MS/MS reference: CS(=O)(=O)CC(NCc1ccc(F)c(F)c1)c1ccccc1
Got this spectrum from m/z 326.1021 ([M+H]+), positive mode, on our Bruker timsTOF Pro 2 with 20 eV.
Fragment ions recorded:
abundant | 183.048 [C9H11O2S+]
less abundant | 104.062 [C8H8+]	120.057	121.065	127.036 [C7H5F2+]	326.103 [C16H18F2NO2S+]
low abundance | 119.050	144.063 [C7H8F2N+]
Ion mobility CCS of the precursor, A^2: 171.5
